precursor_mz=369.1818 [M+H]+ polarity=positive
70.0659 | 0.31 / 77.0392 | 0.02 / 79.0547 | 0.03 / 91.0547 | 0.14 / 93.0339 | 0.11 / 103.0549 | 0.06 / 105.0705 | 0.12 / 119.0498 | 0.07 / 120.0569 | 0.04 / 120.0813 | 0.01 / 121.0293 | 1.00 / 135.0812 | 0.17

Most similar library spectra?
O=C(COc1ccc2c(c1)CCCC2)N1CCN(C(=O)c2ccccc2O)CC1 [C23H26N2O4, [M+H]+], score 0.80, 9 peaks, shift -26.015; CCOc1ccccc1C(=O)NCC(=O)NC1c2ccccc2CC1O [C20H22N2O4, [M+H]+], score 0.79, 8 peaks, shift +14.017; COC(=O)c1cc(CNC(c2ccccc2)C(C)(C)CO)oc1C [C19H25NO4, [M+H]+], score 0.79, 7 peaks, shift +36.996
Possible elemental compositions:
C21H24N2O4 (+2.5 ppm), C15H26F2N2O6 (-3.7 ppm), C9H24F4N8OS (+4.2 ppm), C17H30ClFO5 (-5.6 ppm), C12H23F3N8S (+7.3 ppm); 67 CHNOPSFCl formulas within 10 ppm
Suggest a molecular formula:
C21H24N2O4
Fragment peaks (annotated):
135.0812 C9H11O+; 121.0293 C7H5O2+; 119.0498 C8H7O+; 105.0705 C8H9+; 103.0549 C8H7+; 93.0339 C6H5O+; 91.0547 C7H7+; 70.0659 C4H8N+
Precursor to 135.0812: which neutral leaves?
C12H14N2O3
Peaks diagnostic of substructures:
91.0547 = benzyl/tropylium; 77.0392 = phenyl; 70.0659 = pyrrolinium (proline/pyrrolidine immonium)
Best-matching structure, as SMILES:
COCc1ccc(CNC(=O)C2CCCN2C(=O)c2ccccc2O)cc1
Instrument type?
Bruker timsTOF Pro 2
CE:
60 eV
CCS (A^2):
178.6
